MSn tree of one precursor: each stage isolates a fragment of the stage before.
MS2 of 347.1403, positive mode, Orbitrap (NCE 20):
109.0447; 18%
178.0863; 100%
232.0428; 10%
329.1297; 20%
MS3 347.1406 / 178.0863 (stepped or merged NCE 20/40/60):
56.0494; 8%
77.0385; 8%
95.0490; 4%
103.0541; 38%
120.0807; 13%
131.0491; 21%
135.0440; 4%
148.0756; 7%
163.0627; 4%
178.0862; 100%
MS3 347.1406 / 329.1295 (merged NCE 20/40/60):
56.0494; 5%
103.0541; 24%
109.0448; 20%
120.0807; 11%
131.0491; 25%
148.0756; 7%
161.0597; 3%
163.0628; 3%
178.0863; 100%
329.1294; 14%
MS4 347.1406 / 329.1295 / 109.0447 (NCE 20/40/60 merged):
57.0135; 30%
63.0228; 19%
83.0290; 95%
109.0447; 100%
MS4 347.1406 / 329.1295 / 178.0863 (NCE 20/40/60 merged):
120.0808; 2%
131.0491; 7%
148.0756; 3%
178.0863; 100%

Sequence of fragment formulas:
C18H20FN2O4+, minus C8H8FNO2 gives C10H12NO2+
C18H20FN2O4+, minus H2O gives C18H18FN2O3+, minus C11H12N2O3 gives C7H6F+
C18H20FN2O4+, minus H2O gives C18H18FN2O3+, minus C8H6FNO gives C10H12NO2+
Q: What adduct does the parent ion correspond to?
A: [M+H]+
Q: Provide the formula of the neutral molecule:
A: C18H19FN2O4
Q: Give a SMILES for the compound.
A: N(CC(C)(O)c1ccc2c(c1)OCO2)C(=O)NCc1ccc(F)cc1
